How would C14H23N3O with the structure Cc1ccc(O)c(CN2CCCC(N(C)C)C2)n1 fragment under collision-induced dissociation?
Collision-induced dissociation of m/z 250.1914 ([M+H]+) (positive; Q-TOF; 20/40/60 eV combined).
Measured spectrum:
High, above 30% of base peak at m/z 205.135 [C12H17N2O+].
Mid, 5-30% at m/z 84.081 [C5H10N+],94.066 [C6H8N+],122.061 [C7H8NO+],136.076 [C8H10NO+],250.192 [C14H24N3O+].
Low, below 5% at m/z 95.050.
CCS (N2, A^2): 155.0
